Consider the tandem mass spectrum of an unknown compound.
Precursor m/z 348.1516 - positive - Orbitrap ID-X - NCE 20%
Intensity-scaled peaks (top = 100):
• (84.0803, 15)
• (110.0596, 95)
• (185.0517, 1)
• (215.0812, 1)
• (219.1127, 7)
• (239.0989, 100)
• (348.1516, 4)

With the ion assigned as [M+H]+, the free molecule has mass 348.1516 - 1.0073 = 347.1443.
formula_candidates=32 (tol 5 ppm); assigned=C18H19F2N3O2; error=-0.6 ppm; rdbe=10
Explaining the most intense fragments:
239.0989 C12H13F2N2O+, loss of C6H7NO
219.1127 C12H15N2O2+, loss of C6H5F2N
110.0596 C6H8NO+, loss of C12H12F2N2O
84.0803 C5H10N+, loss of C13H10F2N2O2; tetrahydropyridinium (piperidine type)
Proposed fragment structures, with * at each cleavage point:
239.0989 *C1CCN(C(=O)Nc2c(F)cccc2F)CC1
219.1127 *C(=O)N1CCC(Oc2cccc(C)n2)CC1
110.0596 *Oc1cccc(C)n1
84.0803 *C1CCN(*)CC1
These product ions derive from Cc1cccc(OC2CCN(C(=O)Nc3c(F)cccc3F)CC2)n1, molecular formula C18H19F2N3O2.
